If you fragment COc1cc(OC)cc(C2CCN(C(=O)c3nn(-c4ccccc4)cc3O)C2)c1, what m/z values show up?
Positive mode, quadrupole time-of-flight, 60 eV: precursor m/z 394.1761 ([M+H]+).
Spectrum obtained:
BEGIN PEAKS
77.0392 <22%>
104.0501 <33%>
121.0653 <3%>
132.0451 <14%>
138.0684 <7%>
151.0764 <4%>
160.0890 <2%>
161.0605 <2%>
165.0917 <2%>
176.0846 <3%>
179.1074 <6%>
187.0508 <100%>
191.1075 <4%>
END PEAKS
